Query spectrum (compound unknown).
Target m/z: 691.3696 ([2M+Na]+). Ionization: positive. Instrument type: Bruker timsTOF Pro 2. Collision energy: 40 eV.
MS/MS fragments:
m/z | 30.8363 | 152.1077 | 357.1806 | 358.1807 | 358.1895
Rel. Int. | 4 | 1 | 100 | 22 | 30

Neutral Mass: 334.1893
Formula: C18H26N2O4
Groups: amide, benzene ring
Smiles: CC(C)(C)c1ccc(C(=O)NCC(=O)NCC2OCCCO2)cc1
